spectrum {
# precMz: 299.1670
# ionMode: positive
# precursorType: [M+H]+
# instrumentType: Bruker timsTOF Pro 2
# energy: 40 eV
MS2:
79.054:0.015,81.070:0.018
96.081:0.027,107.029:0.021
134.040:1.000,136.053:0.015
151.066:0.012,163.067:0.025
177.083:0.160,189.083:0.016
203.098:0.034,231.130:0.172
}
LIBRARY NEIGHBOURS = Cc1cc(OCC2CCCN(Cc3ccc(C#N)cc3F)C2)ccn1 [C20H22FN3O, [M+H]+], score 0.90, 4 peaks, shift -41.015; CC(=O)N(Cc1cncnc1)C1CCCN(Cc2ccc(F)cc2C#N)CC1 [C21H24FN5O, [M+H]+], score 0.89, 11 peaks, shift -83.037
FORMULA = C17H19FN4
RDBE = 10
SMILES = c1(CN2CCCCC2Cn2cccn2)ccc(F)cc1C#N
